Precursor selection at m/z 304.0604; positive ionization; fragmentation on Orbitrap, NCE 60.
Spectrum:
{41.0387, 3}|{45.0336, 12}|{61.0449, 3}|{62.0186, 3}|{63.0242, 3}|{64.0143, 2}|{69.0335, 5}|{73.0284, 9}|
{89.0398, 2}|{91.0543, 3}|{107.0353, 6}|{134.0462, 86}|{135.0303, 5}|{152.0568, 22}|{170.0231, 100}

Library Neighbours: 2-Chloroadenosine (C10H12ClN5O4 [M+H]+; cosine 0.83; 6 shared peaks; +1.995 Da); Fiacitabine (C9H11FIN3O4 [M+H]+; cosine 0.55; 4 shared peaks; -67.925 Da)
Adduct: [M+H]+
Formula: C10H11ClFN5O3
Fragments: 170.0231 C5H5ClN5+, 134.0462 C5H4N5+, 73.0284 C3H5O2+, 69.0335 C4H5O+, 45.0336 C2H5O+
Class: Purine 2-deoxyribonucleosides
Smiles: Nc1nc(Cl)nc2c1ncn2C1OC(CO)C(O)C1F
Name: Clofarabine
